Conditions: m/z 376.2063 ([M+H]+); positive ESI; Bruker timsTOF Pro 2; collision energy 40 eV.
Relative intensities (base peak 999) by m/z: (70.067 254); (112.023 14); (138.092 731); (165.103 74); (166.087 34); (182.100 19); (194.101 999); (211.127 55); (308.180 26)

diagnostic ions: 70.067 = pyrrolinium (proline/pyrrolidine immonium)
formula: C20H29N3O2S
rdbe: 8
groups: amide; pyrrolidine; thiazole
smiles: O=C(NCCc1nc(C2CCCCC2)cs1)C1CCCN1C(=O)C1CC1
